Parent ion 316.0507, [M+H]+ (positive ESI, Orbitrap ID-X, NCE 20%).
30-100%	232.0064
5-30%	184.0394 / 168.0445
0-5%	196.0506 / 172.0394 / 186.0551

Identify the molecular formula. C13H9N5O3S. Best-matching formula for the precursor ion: C13H10N5O3S+. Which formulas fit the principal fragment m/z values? 232.0064 C11H6NO3S+, 168.0445 C11H6NO+. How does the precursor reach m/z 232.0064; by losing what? C2H4N4. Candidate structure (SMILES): O=C1Nc2ccc(S(=O)(=O)Nc3ncn[nH]3)c3cccc1c23.
